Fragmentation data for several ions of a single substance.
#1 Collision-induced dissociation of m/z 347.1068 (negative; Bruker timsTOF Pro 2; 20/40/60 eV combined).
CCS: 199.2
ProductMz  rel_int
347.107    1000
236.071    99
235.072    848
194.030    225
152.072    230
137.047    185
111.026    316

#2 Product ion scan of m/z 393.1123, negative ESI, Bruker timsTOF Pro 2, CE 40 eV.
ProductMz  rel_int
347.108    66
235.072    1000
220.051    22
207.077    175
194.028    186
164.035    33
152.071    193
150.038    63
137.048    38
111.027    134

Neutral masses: 348.1141 from 347.1068 as [M-H]-; 348.1141 from 393.1123 as [M+HCOO]-.
1. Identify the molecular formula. C17H20N2O4S
2. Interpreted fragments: from the [M+HCOO]- precursor, 235.072 C11H11N2O4-; 207.077 C10H11N2O3-; 194.028 C9H8NO2S-; 152.071 C8H10NO2-; 111.027 C6H7S-
3. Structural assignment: COc1cc(NC(=O)CNC(=O)c2cc(C)c(C)s2)cc(OC)c1
4. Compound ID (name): N-(3,5-dimethoxyphenyl)-2-[(4,5-dimethylthiophen-2-yl)formamido]acetamide
